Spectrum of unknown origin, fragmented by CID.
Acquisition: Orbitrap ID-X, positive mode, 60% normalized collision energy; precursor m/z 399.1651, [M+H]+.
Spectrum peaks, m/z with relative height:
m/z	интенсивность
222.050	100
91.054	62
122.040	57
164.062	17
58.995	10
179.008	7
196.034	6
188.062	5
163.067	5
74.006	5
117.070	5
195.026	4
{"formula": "C21H23FN4OS", "smiles": "CC(CCc1ccccc1)NC(=O)C(C)Sc1n[nH]c(-c2ccccc2F)n1"}
